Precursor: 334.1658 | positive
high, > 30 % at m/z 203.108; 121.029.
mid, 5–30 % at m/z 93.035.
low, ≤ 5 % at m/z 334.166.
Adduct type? [M+H]+. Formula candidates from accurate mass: C15H24FNO6 (-0.7 ppm), C18H23NO5 (+2.7 ppm), C13H24ClN5O3 (+5.3 ppm), C19H24FNOS (+6.8 ppm), C11H20FN7O4 (+7.3 ppm); 33 CHNOPSFCl formulas within 10 ppm. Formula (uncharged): C18H23NO5. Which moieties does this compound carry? carboxylic acid; amide; benzene ring; morpholine. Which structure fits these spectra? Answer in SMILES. O=C(O)C1COCCN1C(=O)c1cccc(OC2CCCCC2)c1. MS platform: Bruker timsTOF Pro 2. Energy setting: 20/40/60 eV combined. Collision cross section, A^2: 185.6.
